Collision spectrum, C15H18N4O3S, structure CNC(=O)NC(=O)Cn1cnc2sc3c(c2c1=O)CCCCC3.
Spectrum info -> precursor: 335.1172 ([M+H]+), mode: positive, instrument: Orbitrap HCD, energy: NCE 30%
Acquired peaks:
Major (above 30% of base peak): 304.0748 [C14H14N3O3S+], 278.0956 [C13H16N3O2S+], 261.0689 [C13H13N2O2S+], 221.0741 [C11H13N2OS+], 233.0741 [C12H13N2OS+]. Moderate (5-30%): 115.0497 [C4H7N2O2+], 251.0847. Minor (below 5%): 279.0800.
